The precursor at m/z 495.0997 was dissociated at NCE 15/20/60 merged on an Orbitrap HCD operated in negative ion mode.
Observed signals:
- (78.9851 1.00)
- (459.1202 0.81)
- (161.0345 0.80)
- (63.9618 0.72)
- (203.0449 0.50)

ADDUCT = [M+Cl]-
FORMULA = C22H24N2O7S
PRECURSOR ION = C22H24ClN2O7S-
FRAGMENTS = 63.9618 O2S-
CLASS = Isoindolines
SMILES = CCOc1cc(C(CS(C)(=O)=O)N2C(=O)c3cccc(NC(C)=O)c3C2=O)ccc1OC
NAME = Apremilast
